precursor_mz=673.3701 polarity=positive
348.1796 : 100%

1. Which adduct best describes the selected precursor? [2M+Na]+
2. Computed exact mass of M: 325.1903
3. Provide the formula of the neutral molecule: C18H23N5O
4. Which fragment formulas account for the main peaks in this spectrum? 348.1796 C18H23N5NaO+
5. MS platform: Bruker timsTOF Pro 2
6. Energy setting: 40 eV
7. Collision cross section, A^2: 258.7
